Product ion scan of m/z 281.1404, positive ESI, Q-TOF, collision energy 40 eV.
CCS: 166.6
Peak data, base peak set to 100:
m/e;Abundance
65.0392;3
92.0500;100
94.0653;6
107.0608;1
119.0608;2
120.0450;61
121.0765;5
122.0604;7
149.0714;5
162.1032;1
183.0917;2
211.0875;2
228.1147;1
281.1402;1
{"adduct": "[M+H]+", "neutral_mass": "280.1324", "formula": "C16H16N4O", "smiles": "Cc1ncccc1C(=O)N(CCC#N)Cc1cccnc1"}
